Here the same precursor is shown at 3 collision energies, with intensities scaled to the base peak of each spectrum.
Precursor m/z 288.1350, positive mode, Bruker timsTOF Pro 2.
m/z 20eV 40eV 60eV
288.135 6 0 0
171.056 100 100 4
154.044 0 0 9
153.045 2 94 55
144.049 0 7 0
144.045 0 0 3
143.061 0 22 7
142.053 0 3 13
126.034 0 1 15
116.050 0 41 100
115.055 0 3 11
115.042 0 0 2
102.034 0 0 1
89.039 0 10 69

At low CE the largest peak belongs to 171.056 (C10H7N2O+); by high CE, 116.050 (C8H6N+) is largest.
ADDUCT: [M+H]+
FRAGMENTS: 171.056 C10H7N2O+, 153.045 C10H5N2+, 143.061 C9H7N2+, 142.053 C9H6N2+, 126.034 C9H4N+, 116.050 C8H6N+, 89.039 C7H5+
FORMULA: C15H17N3O3
SMILES: O=C(c1ccccc1-c1cn[nH]c1)N1CCOC(CO)C1
